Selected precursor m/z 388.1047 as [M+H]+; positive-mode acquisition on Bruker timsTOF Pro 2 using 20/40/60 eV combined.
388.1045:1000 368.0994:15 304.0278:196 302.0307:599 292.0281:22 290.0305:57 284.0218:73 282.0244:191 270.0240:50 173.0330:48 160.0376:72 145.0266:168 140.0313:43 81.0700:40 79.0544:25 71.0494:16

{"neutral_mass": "387.0961", "candidate_formulas": "C17H17ClF3N3O2 (+3.3 ppm), C12H20ClF2N5O3S (+8.0 ppm), C17H23ClFN3S2 (-8.2 ppm); 148 CHNOPSFCl formulas within 10 ppm", "formula": "C17H17ClF3N3O2", "fragments": "302.0307 C12H8ClF3N3O+; 282.0244 C12H7ClF2N3O+; 145.0266 C7H4F3+", "smiles": "O=c1c(Cl)c(NCCC2CCCO2)cnn1-c1cccc(C(F)(F)F)c1"}
